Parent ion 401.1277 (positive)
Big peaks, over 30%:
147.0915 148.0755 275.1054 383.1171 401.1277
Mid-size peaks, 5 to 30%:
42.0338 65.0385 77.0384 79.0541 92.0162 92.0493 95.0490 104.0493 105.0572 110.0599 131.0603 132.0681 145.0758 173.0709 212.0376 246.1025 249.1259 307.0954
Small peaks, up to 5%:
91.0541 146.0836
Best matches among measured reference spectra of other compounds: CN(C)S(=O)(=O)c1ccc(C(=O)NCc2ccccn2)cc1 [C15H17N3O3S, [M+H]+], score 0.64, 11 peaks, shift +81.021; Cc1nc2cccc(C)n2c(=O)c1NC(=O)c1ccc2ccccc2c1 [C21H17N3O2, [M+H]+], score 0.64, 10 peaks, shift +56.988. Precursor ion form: [M+H]+. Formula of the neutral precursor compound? C19H20N4O4S. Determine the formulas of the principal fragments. 383.1171 C19H19N4O3S+; 212.0376 C9H10NO3S+; 147.0915 C9H11N2+; 145.0758 C9H9N2+; 132.0681 C8H8N2+. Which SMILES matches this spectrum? Cc1ccc2nc(C)c(NC(=O)c3ccc(S(=O)(=O)N(C)C)cc3)c(=O)n2c1. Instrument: Orbitrap ID-X, MSn scans merged into one pseudo-MS2. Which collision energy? stepped or merged NCE 20/40/45/60.
